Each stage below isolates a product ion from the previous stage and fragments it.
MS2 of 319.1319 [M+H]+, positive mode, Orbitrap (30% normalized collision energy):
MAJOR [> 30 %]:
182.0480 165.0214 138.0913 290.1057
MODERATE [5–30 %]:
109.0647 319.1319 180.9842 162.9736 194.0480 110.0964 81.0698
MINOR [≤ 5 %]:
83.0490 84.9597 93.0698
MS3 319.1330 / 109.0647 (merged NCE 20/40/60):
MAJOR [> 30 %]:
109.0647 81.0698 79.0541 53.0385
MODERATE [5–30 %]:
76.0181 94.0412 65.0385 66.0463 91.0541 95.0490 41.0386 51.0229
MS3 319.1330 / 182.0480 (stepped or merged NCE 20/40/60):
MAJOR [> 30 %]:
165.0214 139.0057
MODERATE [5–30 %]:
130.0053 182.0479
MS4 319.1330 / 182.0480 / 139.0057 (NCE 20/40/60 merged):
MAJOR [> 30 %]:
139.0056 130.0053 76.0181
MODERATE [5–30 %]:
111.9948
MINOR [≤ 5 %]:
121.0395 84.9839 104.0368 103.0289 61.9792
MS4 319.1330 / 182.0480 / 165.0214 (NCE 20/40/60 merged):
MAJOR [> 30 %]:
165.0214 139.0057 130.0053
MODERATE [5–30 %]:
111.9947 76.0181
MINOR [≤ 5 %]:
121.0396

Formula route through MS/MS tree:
C16H20ClN4O+, minus C9H11ClN4 gives C7H9O+
C16H20ClN4O+, minus C8H11NO gives C8H9ClN3+, minus C2H5N gives C6H4ClN2+
C16H20ClN4O+, minus C8H11NO gives C8H9ClN3+, minus H3N gives C8H6ClN2+
formula	C16H19ClN4O
smiles	C1CC2(CCN1)CC2C(=O)NCc1cn2cc(Cl)ccc2n1
